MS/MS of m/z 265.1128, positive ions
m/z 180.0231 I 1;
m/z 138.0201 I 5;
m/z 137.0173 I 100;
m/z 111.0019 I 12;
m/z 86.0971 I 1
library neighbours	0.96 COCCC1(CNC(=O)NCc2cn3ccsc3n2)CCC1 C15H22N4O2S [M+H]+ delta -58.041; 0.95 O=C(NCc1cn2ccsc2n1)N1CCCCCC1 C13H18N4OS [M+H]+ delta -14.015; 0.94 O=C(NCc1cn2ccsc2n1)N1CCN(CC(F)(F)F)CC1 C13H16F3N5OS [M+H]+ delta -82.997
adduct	[M+H]+
candidate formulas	C10H21N2O2PS (-2.3 ppm), C17H13FN2 (-2.9 ppm), C12H16N4OS (+3.9 ppm), C16H18ClF (-9.8 ppm); 21 CHNOPSFCl formulas within 10 ppm
formula	C12H16N4OS
fragments	137.0173 C6H5N2S+
rdbe	7
smiles	n1c(CNC(=O)N(CC)C2CC2)cn2ccsc12
instrument	Bruker timsTOF Pro 2
collision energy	40 eV
ccs	159.5
